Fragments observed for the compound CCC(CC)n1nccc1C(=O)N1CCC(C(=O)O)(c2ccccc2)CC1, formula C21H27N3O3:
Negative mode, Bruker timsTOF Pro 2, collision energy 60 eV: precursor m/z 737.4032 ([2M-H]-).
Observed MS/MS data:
```
67.0310: 10%
108.0470: 5%
110.0971: 4%
117.0702: 3%
137.1073: 28%
158.0963: 3%
186.0925: 100%
194.1308: 29%
206.1302: 33%
322.1923: 10%
324.2074: 24%
```
CCS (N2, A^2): 279.4
